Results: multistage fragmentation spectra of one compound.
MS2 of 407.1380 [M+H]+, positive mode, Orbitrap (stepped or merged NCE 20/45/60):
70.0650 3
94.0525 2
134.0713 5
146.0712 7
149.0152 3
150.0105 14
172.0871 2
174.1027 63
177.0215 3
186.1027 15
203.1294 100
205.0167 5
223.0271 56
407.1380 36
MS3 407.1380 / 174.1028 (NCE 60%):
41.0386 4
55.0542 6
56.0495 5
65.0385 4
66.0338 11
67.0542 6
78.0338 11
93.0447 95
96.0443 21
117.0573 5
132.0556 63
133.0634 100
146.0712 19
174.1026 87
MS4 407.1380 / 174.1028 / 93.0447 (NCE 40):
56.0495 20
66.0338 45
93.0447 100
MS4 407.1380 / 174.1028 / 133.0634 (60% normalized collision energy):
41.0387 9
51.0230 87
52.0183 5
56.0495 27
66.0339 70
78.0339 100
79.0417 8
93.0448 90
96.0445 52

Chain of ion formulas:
C21H20ClN6O+, minus C11H8ClN3O gives C10H12N3+, minus C3H5 gives C7H7N3+
So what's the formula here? C21H19ClN6O. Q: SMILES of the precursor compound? O=C(c1cc(-c2ccc(Cl)cc2)n[nH]1)N1CCCC(c2nnc3ccccn23)C1.
